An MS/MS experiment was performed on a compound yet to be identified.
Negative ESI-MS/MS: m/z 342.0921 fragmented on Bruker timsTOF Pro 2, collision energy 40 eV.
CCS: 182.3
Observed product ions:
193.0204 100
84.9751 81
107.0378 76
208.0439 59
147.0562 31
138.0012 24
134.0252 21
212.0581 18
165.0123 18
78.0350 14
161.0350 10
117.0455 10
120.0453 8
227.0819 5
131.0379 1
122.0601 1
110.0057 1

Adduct [M-H]- -> M = 342.0921 + 1.0073 = 343.0994 Da
For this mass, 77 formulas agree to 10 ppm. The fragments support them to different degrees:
C17H17N3O3S +0.9 ppm, 100%
C10H17N9OS2 -1.1 ppm, 96%
C12H18ClN7OS +3.4 ppm, 96%
C11H18N7O2PS +3.9 ppm, 100%
Candidate C17H17N3O3S preferred (+0.9 ppm, RDBE 11); candidates such as C11H18N7O2PS achieve the same coverage only with more heteroatom kinds.
Taking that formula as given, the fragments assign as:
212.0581 C12H8N2O2-, loss of C5H8NOS
208.0439 C10H10NO2S-, loss of C7H6N2O
193.0204 C9H7NO2S-, loss of C8H9N2O
147.0562 C8H7N2O-, loss of C9H9NO2S
134.0252 C7H4NO2-, loss of C10H12N2OS
107.0378 C6H5NO-, loss of C11H11N2O2S
84.9751 C3HOS-, loss of C14H15N3O2
The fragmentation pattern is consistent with C1SCN(C(=O)c2ccncc2)C1C(=O)Nc1ccc(OC)cc1, formula C17H17N3O3S.
